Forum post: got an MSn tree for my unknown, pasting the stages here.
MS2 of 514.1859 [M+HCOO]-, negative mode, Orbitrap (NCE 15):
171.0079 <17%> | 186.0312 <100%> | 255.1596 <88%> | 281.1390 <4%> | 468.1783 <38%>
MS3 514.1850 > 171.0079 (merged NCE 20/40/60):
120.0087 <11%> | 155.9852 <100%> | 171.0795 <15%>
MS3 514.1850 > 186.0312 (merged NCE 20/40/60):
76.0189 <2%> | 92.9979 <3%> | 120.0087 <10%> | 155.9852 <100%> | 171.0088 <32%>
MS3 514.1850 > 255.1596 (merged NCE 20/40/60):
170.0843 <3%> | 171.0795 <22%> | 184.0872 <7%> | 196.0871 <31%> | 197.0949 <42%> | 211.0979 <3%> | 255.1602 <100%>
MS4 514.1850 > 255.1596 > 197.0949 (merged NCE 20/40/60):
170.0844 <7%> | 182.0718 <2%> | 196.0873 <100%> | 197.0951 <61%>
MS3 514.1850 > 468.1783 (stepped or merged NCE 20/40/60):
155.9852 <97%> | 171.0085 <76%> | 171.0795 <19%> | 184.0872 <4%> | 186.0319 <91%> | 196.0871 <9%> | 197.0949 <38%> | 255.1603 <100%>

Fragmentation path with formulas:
C25H29ClN5O5- -(CH2O2)-> C24H27ClN5O3-
formula	C24H28ClN5O3
smiles	COc1cc(OC)c(NC(=O)Nc2ccc3nc(N4CCN(C)CC4)cc(C)c3c2)cc1Cl
